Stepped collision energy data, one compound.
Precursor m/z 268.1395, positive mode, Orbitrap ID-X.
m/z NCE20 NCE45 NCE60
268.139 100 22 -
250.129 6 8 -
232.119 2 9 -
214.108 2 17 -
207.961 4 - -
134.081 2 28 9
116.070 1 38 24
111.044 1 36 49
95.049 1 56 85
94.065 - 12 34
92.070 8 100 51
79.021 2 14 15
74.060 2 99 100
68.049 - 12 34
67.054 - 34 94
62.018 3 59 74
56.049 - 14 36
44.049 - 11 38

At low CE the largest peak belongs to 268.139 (C10H22NO7+); by high CE, 74.060 (C3H8NO+) is largest.
Ionized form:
[M+H]+
Which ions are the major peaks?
214.108 C10H16NO4+, 134.081 C5H12NO3+, 116.070 C5H10NO2+, 111.044 C6H7O2+, 94.065 C6H8N+, 92.070 C3H10NO2+, 74.060 C3H8NO+, 68.049 C4H6N+
Molecular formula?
C10H21NO7
Chemotaxonomic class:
Organic oxygen compounds > Organooxygen compounds > Alcohols and polyols
Name:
voglibose
Output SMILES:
OCC(CO)NC1CC(O)(CO)C(O)C(O)C1O
